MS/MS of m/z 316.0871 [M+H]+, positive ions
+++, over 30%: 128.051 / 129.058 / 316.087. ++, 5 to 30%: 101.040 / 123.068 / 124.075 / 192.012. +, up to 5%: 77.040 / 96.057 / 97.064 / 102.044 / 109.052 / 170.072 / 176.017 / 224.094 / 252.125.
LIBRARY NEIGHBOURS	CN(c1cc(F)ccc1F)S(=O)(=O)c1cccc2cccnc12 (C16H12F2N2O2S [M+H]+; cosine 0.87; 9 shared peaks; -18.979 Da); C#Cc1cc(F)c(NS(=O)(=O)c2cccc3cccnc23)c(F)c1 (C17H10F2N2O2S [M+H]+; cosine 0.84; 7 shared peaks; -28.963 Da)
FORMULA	C14H13N5O2S
RDBE	11
SMILES	O=S(=O)(c1cccc2cccnc12)N1CCCn2ncnc21
NAME	8-{4H,5H,6H,7H-[1,2,4]triazolo[1,5-a]pyrimidine-4-sulfonyl}quinoline
INSTRUMENT	Bruker timsTOF Pro 2
COLLISION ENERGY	20/40/60 eV combined
CCS	161.6
